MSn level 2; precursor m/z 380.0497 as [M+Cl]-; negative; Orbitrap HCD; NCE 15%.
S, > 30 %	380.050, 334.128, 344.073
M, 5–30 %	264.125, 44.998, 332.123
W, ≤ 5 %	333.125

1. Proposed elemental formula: C15H20ClNO4S
2. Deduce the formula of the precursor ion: C15H20Cl2NO4S-
3. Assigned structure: Cc1ccc(Cl)c(OC(C)C(=O)NC2CCS(=O)(=O)CC2)c1
